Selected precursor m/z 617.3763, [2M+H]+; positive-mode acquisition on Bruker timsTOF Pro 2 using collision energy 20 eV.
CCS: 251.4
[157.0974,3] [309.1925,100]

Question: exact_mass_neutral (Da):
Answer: 308.1848
Question: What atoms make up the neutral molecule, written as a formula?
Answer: C15H24N4O3
Question: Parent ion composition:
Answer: C30H49N8O6+
Question: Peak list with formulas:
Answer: 309.1925 C15H25N4O3+
Question: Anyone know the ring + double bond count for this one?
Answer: 6
Question: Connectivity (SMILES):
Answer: C1CCC(CO)N1C(=O)NCC1CCCOC1c1cn[nH]c1
